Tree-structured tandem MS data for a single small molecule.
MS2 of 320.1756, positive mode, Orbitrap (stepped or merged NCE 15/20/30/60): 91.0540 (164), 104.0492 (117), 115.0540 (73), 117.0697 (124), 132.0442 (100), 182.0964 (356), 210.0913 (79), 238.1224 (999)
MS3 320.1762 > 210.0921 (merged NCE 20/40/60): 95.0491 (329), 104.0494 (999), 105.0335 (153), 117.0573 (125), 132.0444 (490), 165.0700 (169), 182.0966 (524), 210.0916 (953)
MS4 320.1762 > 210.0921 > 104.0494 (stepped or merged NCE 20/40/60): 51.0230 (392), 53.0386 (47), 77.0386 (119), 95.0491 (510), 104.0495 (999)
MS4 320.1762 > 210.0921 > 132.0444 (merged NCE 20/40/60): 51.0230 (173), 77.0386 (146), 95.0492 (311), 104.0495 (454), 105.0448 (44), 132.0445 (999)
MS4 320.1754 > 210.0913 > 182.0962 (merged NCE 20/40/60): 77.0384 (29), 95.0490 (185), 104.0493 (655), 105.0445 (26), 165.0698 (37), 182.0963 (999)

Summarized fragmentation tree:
C20H22N3O+ -(C6H10N2)-> C14H12NO+ -(C7H6O)-> C7H6N+
C20H22N3O+ -(C6H10N2)-> C14H12NO+ -(C6H6)-> C8H6NO+
C20H22N3O+ -(C6H10N2)-> C14H12NO+ -(CO)-> C13H12N+
ADDUCT: [M+H]+
FORMULA: C20H21N3O
SMILES: Cc1nccn1CCC(C(N)=O)(c1ccccc1)c1ccccc1
NAME: Imidafenacin
